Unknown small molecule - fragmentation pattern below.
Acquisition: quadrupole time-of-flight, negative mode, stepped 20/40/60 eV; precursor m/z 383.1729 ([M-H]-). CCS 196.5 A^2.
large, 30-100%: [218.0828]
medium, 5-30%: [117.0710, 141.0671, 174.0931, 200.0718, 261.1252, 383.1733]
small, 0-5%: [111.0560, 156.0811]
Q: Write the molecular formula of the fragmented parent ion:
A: C20H23N4O4-
Q: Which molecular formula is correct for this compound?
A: C20H24N4O4
Q: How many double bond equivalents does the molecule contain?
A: 11
Q: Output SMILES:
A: Cc1noc(C2C(C)OCCN2C(=O)CNC(=O)c2ccc3c(c2)CCC3)n1
